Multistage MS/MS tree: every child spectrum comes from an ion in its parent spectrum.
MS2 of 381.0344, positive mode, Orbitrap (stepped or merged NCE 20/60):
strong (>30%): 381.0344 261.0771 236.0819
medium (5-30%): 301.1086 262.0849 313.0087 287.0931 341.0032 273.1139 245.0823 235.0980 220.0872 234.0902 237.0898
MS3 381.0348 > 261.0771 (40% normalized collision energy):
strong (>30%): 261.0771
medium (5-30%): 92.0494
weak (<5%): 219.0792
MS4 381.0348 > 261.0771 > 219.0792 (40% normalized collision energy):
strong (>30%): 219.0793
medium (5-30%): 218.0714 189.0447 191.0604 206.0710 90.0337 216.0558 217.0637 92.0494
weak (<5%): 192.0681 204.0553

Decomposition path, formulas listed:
C18H14BrN4O+ -(C3H5Br)-> C15H9N4O+ -(CNO)-> C14H9N3+
{"adduct": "[M+H]+", "formula": "C18H13BrN4O", "class": "Benzodiazines", "smiles": "CC#CC(=O)Nc1ccc2ncnc(Nc3cccc(Br)c3)c2c1"}
